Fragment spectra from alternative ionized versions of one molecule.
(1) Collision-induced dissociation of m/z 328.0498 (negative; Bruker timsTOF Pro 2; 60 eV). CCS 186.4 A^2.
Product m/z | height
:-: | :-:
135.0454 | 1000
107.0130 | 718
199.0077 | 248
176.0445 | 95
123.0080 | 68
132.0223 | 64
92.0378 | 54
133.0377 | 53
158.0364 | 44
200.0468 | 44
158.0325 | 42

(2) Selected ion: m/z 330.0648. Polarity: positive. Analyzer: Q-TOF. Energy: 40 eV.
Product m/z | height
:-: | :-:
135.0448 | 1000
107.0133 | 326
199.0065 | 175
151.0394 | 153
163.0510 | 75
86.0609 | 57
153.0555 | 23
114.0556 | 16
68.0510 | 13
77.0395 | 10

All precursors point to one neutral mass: 329.0571 from 328.0498 as [M-H]-, 329.0575 from 330.0648 as [M+H]+.
FORMULA: C13H15NO7S
FRAGMENTS: from the [M+H]+ precursor, 199.0065 C8H7O4S+; 135.0448 C8H7O2+; 107.0133 C6H3O2+; 86.0609 C4H8NO+
SMILES: O=C(O)C1CC(O)CN1S(=O)(=O)c1ccc2c(c1)OCCO2
